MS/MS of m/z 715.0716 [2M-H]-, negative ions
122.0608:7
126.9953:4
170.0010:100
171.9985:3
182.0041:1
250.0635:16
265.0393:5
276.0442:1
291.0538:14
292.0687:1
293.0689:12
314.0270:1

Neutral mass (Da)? 358.0390
Proposed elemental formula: C14H15ClN2O5S
Rings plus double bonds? 8
Write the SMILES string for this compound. NC(=O)C1CCS(=O)(=O)C12CN(C(=O)c1ccc(Cl)c(O)c1)C2
Instrument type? Bruker timsTOF Pro 2
CE: 60 eV
CCS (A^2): 236.8
